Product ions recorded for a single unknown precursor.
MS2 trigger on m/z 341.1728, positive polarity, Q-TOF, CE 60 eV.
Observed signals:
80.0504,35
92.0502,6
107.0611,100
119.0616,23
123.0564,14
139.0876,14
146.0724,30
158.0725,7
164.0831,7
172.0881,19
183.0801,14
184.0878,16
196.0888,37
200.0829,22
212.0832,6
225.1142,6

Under [M+H]+, neutral M equals 341.1728 - 1.0073 = 340.1655 Da.
How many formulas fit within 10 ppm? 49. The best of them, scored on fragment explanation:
C14H21FN6O3 -1.2 ppm, 96%
C17H20N6O2 +2.2 ppm, 100%
C12H21ClN10 +4.7 ppm, 96%
Evidence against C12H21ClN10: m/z 139.0876 is matched only by C7H11N2O+ from C17H20N6O2.
Fragment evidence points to C17H20N6O2; deviation +2.2 ppm, 11 rings plus double bonds.
Peak-by-peak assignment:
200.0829 C11H10N3O+, loss of C6H11N3O
196.0888 C12H10N3+, loss of C5H11N3O2
172.0881 C10H10N3+, loss of C7H11N3O2
146.0724 C8H8N3+, loss of C9H13N3O2
119.0616 C7H7N2+, loss of C10H14N4O2
107.0611 C6H7N2+, loss of C11H14N4O2
80.0504 C5H6N+, loss of C12H15N5O2
Assign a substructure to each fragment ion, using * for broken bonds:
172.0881 *CC(*)c1nc(-c2cccnc2)c[nH]1
146.0724 *c1nc(-c2cccnc2)c[nH]1
80.0504 *c1cccnc1
It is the C17H20N6O2 compound drawn as COC1CC(c2nc(-c3cccnc3)c[nH]2)N(Cc2nonc2C)C1.
